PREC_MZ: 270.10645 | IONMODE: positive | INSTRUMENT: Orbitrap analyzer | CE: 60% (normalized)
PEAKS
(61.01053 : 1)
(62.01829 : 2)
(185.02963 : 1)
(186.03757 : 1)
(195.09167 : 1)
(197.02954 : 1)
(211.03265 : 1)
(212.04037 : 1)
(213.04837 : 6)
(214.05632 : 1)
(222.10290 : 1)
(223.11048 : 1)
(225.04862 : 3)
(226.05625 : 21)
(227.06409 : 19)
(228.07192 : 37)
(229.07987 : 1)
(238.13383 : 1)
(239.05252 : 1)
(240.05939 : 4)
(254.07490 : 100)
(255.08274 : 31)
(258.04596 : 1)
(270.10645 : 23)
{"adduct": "[M]+", "precursor_ion": "C15H16N3S+", "fragments": "255.08274 C14H13N3S+; 254.07490 C14H12N3S+; 240.05939 C13H10N3S+; 228.07192 C13H12N2S+; 227.06409 C13H11N2S+; 226.05625 C13H10N2S+; 225.04862 C13H9N2S+", "neutral_losses": "CH3 (a methyl radical) to 255.08274, C2H7N (dimethylamine or ethylamine) to 225.04862", "formula": "C15H16N3S+", "groups": "aniline nitrogen, benzene ring", "smiles": "c1c2sc3cc(NC)ccc3nc-2ccc1=[N+](C)C"}
